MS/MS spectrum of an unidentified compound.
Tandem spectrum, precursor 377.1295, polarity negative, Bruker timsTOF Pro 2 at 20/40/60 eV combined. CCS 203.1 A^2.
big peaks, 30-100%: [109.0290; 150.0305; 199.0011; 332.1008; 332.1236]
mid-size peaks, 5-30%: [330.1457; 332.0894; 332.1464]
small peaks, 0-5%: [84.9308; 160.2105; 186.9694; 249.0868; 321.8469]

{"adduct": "[M-H]-", "neutral_mass": "378.1362", "precursor_ion": "C17H21N4O4S-", "fragments": "109.0290 C6H5O2-", "formula": "C17H22N4O4S", "rdbe": "9", "groups": "tertiary amine; sulfonamide; benzene ring; piperazine; imidazole", "name": "4-(2,3-dihydro-1,4-benzodioxine-5-sulfonyl)-1-ethyl-2-(1H-imidazol-2-yl)piperazine", "smiles": "CCN1CCN(S(=O)(=O)c2cccc3c2OCCO3)CC1c1ncc[nH]1"}
